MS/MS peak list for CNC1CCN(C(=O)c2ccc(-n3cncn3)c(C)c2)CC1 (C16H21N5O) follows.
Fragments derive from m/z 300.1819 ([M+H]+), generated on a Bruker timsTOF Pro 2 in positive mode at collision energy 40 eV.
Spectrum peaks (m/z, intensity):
104.050 [11]
131.061 [8]
132.046 [9]
158.072 [7]
159.057 [19]
186.067 [100]
